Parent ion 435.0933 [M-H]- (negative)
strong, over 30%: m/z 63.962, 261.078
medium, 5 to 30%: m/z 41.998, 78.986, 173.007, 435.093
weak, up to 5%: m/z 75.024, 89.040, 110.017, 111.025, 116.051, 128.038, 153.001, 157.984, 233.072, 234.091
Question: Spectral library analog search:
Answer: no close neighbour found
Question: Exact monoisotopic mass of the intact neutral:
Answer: 436.1005
Question: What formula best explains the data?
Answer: C22H17FN4O3S
Question: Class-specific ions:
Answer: 41.998 = cyanate
Question: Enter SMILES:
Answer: CS(=O)(=O)c1ccc(F)c(C(=O)Nc2ccc(-c3nc(-c4ccccc4)n[nH]3)cc2)c1
Question: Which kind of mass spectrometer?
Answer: Orbitrap ID-X, MSn scans merged into one pseudo-MS2
Question: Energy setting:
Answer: merged NCE 20/40/45/60
